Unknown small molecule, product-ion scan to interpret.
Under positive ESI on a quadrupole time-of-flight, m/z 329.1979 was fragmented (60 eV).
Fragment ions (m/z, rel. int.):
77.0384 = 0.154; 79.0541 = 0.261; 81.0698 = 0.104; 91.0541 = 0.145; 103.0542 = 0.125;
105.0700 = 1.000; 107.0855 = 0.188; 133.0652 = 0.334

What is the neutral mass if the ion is [M+H]+? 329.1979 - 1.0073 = 328.1906 Da.
formula_candidates=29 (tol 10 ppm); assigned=C18H24N4O2; error=+2.1 ppm; rdbe=9
Interpretation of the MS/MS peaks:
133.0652 C9H9O+, loss of C9H16N4O
107.0855 C8H11+, loss of C10H14N4O2
105.0700 C8H9+, loss of C10H16N4O2
103.0542 C8H7+, loss of C10H18N4O2
91.0541 C7H7+, loss of C11H18N4O2
79.0541 C6H7+, loss of C12H18N4O2
77.0384 C6H5+, loss of C12H20N4O2; phenyl
Structural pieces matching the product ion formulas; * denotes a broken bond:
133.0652 *C(=O)c1cccc(C)c1C
107.0855 *c1cccc(C)c1C
105.0700 *c1cccc(C)c1C
103.0542 *c1cccc(C)c1C
This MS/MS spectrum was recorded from c1c(CO)nnn1C1CCCCC1NC(=O)c1cccc(C)c1C, which has the formula C18H24N4O2.
